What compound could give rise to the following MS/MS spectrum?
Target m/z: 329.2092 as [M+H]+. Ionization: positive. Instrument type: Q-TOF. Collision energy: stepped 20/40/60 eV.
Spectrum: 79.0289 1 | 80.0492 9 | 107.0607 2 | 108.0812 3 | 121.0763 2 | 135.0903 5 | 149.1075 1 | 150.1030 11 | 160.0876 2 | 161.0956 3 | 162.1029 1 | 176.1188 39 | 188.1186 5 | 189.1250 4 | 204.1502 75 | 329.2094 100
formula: C17H24N6O
groups: amide; aniline nitrogen; piperidine; pyrazole; pyrimidine
smiles: CNC(=O)c1ccn(C2CCCN(c3ccnc(C(C)C)n3)C2)n1
